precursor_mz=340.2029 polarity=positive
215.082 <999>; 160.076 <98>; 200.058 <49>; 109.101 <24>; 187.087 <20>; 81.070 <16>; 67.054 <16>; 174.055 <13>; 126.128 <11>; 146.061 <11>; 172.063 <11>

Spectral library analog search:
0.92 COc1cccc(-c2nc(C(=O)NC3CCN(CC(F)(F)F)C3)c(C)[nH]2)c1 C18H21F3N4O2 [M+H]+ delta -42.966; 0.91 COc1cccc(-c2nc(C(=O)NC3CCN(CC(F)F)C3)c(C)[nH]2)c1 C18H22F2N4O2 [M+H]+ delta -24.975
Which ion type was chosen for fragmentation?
[M+H-H2O]+
Computed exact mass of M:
357.2052
Formula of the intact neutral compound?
C20H27N3O3
Parent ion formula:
C20H26N3O2+
Identify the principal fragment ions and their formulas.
215.082 C12H11N2O2+; 200.058 C11H8N2O2+
Which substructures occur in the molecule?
amide, alcohol, methoxy, benzene ring, imidazole
Please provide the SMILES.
COc1cccc(-c2nc(C(=O)NCC3(C(O)C(C)C)CC3)c(C)[nH]2)c1
MS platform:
Bruker timsTOF Pro 2
CE:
40 eV
Collision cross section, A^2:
190.4
